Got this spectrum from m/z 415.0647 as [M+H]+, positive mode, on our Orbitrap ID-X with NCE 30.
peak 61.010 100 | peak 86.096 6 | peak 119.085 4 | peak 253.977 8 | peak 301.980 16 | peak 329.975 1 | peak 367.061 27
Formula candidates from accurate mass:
C15H14ClF2N6O2P (+0.4 ppm), C18H20Cl2N2O3S (+0.6 ppm), C16H10F4N4O5 (-3.2 ppm); 146 CHNOPSFCl formulas within 5 ppm
Composition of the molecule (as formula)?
C18H20Cl2N2O3S
Identify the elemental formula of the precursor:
C18H21Cl2N2O3S+
Write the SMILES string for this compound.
CSCCC(C(=O)N1CCCCC1)N1C(=O)c2cc(Cl)c(Cl)cc2C1=O
